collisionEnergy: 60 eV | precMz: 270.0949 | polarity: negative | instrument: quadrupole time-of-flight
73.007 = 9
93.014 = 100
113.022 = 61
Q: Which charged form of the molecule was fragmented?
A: [M-H]-
Q: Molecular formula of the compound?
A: C13H15F2NO3
Q: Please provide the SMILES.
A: CCC(=O)N(CCC(=O)O)Cc1ccc(F)c(F)c1
